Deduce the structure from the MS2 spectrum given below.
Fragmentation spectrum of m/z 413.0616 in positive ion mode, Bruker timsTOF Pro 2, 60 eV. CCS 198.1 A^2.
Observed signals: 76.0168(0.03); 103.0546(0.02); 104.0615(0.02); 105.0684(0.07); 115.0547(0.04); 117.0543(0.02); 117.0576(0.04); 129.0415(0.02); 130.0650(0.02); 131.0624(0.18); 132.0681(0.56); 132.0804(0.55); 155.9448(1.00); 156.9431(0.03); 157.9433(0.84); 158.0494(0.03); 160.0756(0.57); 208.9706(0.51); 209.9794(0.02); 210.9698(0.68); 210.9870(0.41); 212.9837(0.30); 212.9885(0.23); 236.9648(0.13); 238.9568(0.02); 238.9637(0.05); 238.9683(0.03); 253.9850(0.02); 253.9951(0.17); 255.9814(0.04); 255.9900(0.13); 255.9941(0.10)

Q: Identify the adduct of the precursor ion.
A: [M+H]+
Q: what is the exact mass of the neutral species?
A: 412.0535
Q: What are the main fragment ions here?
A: 210.9870 C8H8BrN2+; 208.9706 C8H6BrN2+; 160.0756 C10H10NO+; 132.0804 C9H10N+; 132.0681 C8H8N2+
Q: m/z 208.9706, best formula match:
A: C8H6BrN2+
Q: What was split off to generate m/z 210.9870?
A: C11H10N2O2
Q: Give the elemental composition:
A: C19H17BrN4O2
Q: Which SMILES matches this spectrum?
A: Cc1nc2ccc(Br)cn2c1C(=O)NC(C)c1ccc2c(c1)CC(=O)N2
